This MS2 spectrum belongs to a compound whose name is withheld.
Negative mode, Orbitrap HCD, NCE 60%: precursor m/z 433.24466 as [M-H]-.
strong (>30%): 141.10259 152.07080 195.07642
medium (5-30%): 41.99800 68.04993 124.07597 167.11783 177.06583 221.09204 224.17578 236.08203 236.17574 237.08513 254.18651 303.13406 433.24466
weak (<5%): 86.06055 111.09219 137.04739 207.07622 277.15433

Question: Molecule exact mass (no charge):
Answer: 434.2529
Question: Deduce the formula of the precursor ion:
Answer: C22H33N4O5-
Question: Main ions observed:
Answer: 195.07642 C9H11N2O3-; 152.07080 C8H10NO2-; 141.10259 C7H13N2O-
Question: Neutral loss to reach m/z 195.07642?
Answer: C13H22N2O2
Question: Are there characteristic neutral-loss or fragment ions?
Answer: 41.99800 = cyanate
Question: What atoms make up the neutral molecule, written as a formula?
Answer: C22H34N4O5
Question: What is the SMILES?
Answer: COC(=O)c1c(C)[nH]c(C(=O)N2CCC(CC(=O)NCCN3CCOCC3)CC2)c1C
